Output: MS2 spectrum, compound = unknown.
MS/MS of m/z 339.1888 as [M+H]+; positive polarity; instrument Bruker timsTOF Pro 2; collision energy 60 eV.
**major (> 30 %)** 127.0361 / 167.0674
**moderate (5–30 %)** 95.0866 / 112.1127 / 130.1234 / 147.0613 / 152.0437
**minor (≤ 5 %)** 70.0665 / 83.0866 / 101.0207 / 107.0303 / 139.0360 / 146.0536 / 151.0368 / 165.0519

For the [M+H]+ case the neutral comes to 339.1888 - 1.0073 = 338.1815 Da.
34 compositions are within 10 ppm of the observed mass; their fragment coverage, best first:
C18H24F2N2O2 +2.8 ppm, 93%
C23H24F2 -9.1 ppm, 83%
C11H21F3N8O +7.3 ppm, 69%
Alternative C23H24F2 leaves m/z 130.1234 unexplained; C18H24F2N2O2 annotates it as C7H16NO+.
The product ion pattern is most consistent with C18H24F2N2O2 (mass error +2.8 ppm, RDBE 7).
Reading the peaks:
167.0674 C10H9F2+, loss of C8H16N2O2
152.0437 C9H6F2+, loss of C9H19N2O2
130.1234 C7H16NO+, loss of C11H9F2NO
127.0361 C7H5F2+, loss of C11H20N2O2
112.1127 C7H14N+, loss of C11H11F2NO2
Explained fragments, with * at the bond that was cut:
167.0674 *C1CCCc2c(F)cc(F)cc21
152.0437 *CCCc1c(*)cc(F)cc1F
130.1234 *N1CC(C)CC(CO)C1
127.0361 *Cc1c(*)cc(F)cc1F
The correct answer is N-[(1R)-5,7-difluoro-1,2,3,4-tetrahydronaphthalen-1-yl]-3-(hydroxymethyl)-5-methylpiperidine-1-carboxamide, C18H24F2N2O2, SMILES C1CCC(NC(=O)N2CC(C)CC(CO)C2)c2cc(F)cc(F)c21.
